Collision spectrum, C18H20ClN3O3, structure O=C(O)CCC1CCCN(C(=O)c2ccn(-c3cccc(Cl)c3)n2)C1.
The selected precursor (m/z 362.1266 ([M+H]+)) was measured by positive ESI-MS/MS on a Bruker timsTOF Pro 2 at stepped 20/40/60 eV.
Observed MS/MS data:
big peaks [> 30 %]: 205.017 [C10H6ClN2O+] | mid-size peaks [5–30 %]: 142.054, 344.118 [C18H19ClN3O2+], 362.128 [C18H21ClN3O3+] | small peaks [≤ 5 %]: 115.042, 141.046
CCS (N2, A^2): 187.8
